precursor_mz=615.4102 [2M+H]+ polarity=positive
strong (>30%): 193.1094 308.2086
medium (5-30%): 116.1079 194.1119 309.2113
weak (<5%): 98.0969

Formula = C15H25N5O2
Fragments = 308.2086 C15H26N5O2+, 193.1094 C9H13N4O+, 116.1079 C6H14NO+
Smiles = CC1(O)CCCN(C(=O)NCc2nnc3n2CCCCC3)C1
Name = 3-hydroxy-3-methyl-N-({5H,6H,7H,8H,9H-[1,2,4]triazolo[4,3-a]azepin-3-yl}methyl)piperidine-1-carboxamide
Instrument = Bruker timsTOF Pro 2
Collision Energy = 40 eV
Ccs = 233.9
